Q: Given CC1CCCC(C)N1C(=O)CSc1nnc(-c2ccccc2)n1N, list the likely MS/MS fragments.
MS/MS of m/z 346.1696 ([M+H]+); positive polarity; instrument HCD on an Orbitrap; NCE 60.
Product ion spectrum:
112.112 = 100 [C7H14N+]
131.060 = 64
104.049 = 37 [C7H6N+]
233.049 = 35 [C10H9N4OS+]
105.033 = 22 [C7H5O+]
69.070 = 21 [C5H9+]
103.054 = 19
161.082 = 17 [C8H9N4+]
